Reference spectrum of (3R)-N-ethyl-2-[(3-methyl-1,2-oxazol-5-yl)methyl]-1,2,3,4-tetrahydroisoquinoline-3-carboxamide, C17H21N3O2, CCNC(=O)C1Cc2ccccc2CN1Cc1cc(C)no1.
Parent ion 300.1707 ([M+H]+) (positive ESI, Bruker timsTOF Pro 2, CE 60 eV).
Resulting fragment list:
strong (>30%): 96.0454 [C5H6NO+] 144.0816 [C10H10N+] 130.0664 [C9H8N+] 116.0626 [C9H8+] 115.0556 [C9H7+]
medium (5-30%): 117.0675 128.0616 [C10H8+] 129.0705 [C10H9+] 143.0734 [C10H9N+] 103.0552 [C8H7+] 105.0704 [C8H9+] 68.0509 [C4H6N+] 132.0819 [C9H10N+] 127.0544 [C10H7+]
weak (<5%): 82.0303 [C4H4NO+] 77.0399 [C6H5+] 91.0555 [C7H7+] 168.0814 [C12H10N+] 167.0744 142.0668 [C10H8N+]
